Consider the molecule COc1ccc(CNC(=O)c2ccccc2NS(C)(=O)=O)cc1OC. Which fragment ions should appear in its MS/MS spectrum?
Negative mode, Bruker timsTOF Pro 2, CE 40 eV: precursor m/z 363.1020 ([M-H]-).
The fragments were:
strong (>30%): 92.051 150.056 254.070 255.078 269.094 285.125
medium (5-30%): 134.025 135.033 136.040 148.040 253.068 333.056
weak (<5%): 91.043 133.017 145.040 164.071 192.067 212.071 238.050
Collision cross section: 185.0
